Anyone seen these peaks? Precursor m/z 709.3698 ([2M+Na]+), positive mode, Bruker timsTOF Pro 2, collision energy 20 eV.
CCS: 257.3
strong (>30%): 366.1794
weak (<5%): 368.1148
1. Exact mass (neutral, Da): 343.1896
2. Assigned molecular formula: C19H25N3O3
3. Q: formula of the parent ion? C38H50N6NaO6+
4. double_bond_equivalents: 9
